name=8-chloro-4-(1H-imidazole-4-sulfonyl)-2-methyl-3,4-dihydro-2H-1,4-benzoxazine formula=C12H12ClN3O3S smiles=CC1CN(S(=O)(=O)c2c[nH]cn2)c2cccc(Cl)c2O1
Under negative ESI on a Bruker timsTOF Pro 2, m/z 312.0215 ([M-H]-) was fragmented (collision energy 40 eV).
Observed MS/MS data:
Product m/z  RA           ion
======================================
65.015       4            C3HN2-
66.023       15           C3H2N2-
67.031       4            C3H3N2-
82.018       100
129.984      76
Ion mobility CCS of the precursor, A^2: 162.5
